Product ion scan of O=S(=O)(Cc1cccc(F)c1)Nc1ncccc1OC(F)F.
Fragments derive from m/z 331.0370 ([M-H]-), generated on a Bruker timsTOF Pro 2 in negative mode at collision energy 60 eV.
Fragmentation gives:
intense:
108.033 [C5H4N2O-]
moderate:
109.043; 137.016 [C6H2FN2O-]
faint:
89.014 [C5HN2-]; 81.022; 119.025 [C6H3N2O-]
